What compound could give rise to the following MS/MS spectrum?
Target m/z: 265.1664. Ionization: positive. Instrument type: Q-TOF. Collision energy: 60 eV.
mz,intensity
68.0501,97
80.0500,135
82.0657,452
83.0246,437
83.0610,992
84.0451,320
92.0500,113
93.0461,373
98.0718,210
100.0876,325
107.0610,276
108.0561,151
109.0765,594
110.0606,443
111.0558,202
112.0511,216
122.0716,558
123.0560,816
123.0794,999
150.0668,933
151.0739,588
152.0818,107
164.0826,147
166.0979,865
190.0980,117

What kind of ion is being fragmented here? [M+H]+. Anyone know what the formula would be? C13H20N4O2. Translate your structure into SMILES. CCCC1C(=O)NCCN1c1nc(C)cc(OC)n1.
